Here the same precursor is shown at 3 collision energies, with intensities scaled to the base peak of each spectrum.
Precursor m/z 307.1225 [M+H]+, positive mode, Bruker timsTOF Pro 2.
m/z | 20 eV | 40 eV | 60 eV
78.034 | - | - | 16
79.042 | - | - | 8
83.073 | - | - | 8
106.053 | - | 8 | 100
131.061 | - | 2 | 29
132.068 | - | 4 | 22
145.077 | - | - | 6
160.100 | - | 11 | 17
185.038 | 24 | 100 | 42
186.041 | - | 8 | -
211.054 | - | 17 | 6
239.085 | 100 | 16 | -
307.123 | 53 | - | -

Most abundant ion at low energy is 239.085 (C11H15N2O2S+); at high energy it is 106.053 (C6H6N2+).
fragments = 239.085 C11H15N2O2S+, 211.054 C9H11N2O2S+, 185.038 C7H9N2O2S+, 160.100 C10H12N2+, 132.068 C8H8N2+, 131.061 C8H7N2+, 106.053 C6H6N2+, 78.034 C5H4N+
formula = C14H18N4O2S
smiles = CS(=O)(=O)c1ccc(N2CCC(n3ccnc3)CC2)nc1
name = 2-[4-(1H-imidazol-1-yl)piperidin-1-yl]-5-methanesulfonylpyridine
